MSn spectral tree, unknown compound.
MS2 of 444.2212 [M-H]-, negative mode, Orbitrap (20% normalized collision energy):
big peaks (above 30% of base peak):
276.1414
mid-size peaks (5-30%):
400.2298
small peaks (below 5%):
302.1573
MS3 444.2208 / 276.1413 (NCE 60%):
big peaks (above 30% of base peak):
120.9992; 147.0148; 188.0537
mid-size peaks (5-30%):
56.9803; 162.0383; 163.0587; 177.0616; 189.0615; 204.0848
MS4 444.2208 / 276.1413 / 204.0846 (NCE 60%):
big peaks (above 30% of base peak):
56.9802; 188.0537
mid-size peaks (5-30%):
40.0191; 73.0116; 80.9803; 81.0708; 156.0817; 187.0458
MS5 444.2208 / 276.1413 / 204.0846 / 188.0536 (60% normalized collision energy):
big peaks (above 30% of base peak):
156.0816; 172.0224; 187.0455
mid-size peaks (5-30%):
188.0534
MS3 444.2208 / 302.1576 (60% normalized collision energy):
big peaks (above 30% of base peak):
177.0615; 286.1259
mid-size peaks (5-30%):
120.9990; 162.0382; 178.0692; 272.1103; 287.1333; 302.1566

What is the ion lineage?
C25H34NO4S-, minus C9H12O3 gives C16H22NOS-, minus C4H8O gives C12H14NS-, minus CH4 gives C11H10NS-
C25H34NO4S-, minus C7H10O3 gives C18H24NOS-
So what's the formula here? C25H35NO4S
Can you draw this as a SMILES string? CC1CCC(C(=O)N(c2cc(C#CC(C)(C)C)sc2C(=O)O)C2CCC(O)CC2)CC1
Compound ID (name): Lomibuvir
